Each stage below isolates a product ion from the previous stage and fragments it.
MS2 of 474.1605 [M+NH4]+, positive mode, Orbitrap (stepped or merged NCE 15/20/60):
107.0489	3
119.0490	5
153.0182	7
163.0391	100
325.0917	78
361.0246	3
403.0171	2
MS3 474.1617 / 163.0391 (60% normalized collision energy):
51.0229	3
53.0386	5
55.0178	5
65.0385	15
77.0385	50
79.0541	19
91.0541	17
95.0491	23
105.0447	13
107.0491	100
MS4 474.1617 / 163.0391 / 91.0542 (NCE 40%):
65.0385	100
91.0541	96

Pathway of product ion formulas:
C20H28NO12+, minus C11H21NO9 gives C9H7O3+
Based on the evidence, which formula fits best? C20H24O12
Is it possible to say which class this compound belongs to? Coumarin glycosides
Classification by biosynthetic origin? Shikimates and Phenylpropanoids > Coumarins > Simple coumarins
Compound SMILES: O=c1ccc2ccc(OC3OC(COC4OCC(O)(CO)C4O)C(O)C(O)C3O)cc2o1
What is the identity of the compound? apiosylskimmin
